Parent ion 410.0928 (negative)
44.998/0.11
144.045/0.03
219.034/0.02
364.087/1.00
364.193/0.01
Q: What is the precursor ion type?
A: [M+HCOO]-
Q: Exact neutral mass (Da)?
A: 365.0946
Q: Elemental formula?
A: C18H15N5O2S
Q: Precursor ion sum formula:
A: C19H16N5O4S-
Q: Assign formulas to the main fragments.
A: 364.087 C18H14N5O2S-
Q: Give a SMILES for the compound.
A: O=C(Cc1csc(-c2ncccn2)n1)NCc1ccc2c(c1)CC(=O)N2
Q: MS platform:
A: Orbitrap ID-X
Q: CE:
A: NCE 15%
